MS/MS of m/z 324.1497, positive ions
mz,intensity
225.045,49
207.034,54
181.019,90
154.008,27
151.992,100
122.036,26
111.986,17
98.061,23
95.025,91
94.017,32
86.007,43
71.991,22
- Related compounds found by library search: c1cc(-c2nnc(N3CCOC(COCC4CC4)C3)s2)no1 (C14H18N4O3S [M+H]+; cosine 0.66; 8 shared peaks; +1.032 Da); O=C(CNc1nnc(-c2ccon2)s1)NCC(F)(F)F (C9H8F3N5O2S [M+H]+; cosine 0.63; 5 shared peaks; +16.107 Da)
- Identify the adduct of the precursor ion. [M+H]+
- Which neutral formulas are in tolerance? C12H15F2N9 (+1.8 ppm), C12H26N3O3PS (-2.6 ppm), C14H21N5O2S (+2.6 ppm), C11H19F2N5O4 (+5.9 ppm), C19H21N3S (-9.9 ppm); 37 CHNOPSFCl formulas within 10 ppm
- Proposed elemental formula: C14H21N5O2S
- Name: N-{[4-(2-methylpropyl)morpholin-2-yl]methyl}-5-(1,2-oxazol-3-yl)-1,3,4-thiadiazol-2-amine
- Any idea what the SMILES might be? CC(C)CN1CCOC(CNc2nnc(-c3ccon3)s2)C1
- Instrument: Bruker timsTOF Pro 2
- Energy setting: 60 eV
- Collision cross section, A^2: 171.9
